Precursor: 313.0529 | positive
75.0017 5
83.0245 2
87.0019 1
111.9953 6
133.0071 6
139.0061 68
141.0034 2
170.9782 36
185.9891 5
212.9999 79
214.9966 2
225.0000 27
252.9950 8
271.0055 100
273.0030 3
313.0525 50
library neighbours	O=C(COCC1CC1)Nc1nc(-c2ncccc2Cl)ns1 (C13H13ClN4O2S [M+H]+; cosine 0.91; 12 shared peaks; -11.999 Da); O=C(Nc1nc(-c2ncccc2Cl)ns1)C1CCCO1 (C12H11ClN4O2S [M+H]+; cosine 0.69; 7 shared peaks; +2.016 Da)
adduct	[M+H]+
formula	C12H13ClN4O2S
fragments	271.0055 C9H8ClN4O2S+; 225.0000 C8H6ClN4S+; 212.9999 C7H6ClN4S+
neutral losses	C3H6 (propene) to 271.0055
smiles	CC(C)OCC(=O)Nc1nc(-c2ncccc2Cl)ns1
instrument	Bruker timsTOF Pro 2
collision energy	20/40/60 eV combined
ccs	171.6
